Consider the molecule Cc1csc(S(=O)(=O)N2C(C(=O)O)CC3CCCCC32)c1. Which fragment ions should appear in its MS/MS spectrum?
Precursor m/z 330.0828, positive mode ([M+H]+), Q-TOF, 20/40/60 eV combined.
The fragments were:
m/z 284.079   100 = C13H18NO2S2+; 160.973   36 = C5H5O2S2+; 113.007   14; 97.011   8 = C5H5S+; 79.056   7 = C6H7+; 81.071   6 = C6H9+; 135.081   5 = C9H11O+; 107.086   5 = C8H11+; 85.012   5 = C4H5S+; 124.113   5 = C8H14N+; 153.092   5 = C9H13O2+; 330.084   4 = C14H20NO4S2+
Collision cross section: 166.6
